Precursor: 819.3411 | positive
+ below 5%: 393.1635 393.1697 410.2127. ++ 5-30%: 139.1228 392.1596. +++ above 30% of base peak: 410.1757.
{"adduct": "[2M+H]+", "neutral_mass": "409.1671", "formula": "C19H27N3O5S", "fragments": "139.1228 C8H15N2+", "name": "4-[(dimethylcarbamoyl)methanesulfonyl]-N-[2-(2-oxopiperidin-1-yl)propyl]benzamide", "smiles": "CC(CNC(=O)c1ccc(S(=O)(=O)CC(=O)N(C)C)cc1)N1CCCCC1=O", "instrument": "Bruker timsTOF Pro 2", "collision_energy": "40 eV", "ccs": "267.4"}
